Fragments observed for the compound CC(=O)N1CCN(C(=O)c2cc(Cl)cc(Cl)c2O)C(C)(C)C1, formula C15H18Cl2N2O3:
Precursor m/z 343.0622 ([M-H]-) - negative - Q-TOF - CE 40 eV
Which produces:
m/z 112.0767 y 14
m/z 124.9802 y 28
m/z 159.9487 y 20
m/z 160.9562 y 100
m/z 185.9519 y 25
m/z 202.9672 y 14
m/z 216.9693 y 15
m/z 229.9777 y 73
m/z 272.0239 y 11
m/z 283.0409 y 61
m/z 301.0517 y 100
m/z 343.0616 y 80
